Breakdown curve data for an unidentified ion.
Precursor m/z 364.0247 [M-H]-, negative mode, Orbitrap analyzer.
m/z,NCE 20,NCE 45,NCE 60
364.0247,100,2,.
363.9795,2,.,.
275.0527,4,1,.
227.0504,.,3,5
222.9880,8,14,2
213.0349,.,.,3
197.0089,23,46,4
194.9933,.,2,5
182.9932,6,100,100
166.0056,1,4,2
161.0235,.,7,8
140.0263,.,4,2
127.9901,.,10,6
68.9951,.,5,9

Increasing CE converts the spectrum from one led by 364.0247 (C14H11Cl2F3N3O-) to one led by 182.9932 (C5H3ClF3N2-).
Suggest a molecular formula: C14H12Cl2F3N3O. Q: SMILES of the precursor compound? Cc1cccc(NC(=O)Cn2nc(C(F)(F)F)c(Cl)c2C)c1Cl.
